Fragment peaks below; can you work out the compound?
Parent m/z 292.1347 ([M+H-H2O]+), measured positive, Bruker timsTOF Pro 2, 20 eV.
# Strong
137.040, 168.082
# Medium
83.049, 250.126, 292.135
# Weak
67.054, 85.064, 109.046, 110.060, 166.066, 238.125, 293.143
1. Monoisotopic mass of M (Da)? 309.1376
2. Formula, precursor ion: C16H19FNO3+
3. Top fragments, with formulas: 250.126 C14H17FNO2+; 168.082 C9H11FNO+; 166.066 C9H9FNO+; 137.040 C8H6FO+; 85.064 C5H9O+; 83.049 C5H7O+
4. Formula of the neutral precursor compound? C16H20FNO4
5. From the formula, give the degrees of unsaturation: 7
6. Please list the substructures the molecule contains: carboxylic acid; amide; benzene ring; aryl fluoride
7. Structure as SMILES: Cc1ccc(F)c(C(=O)N(CCC(=O)O)C2CCOCC2)c1
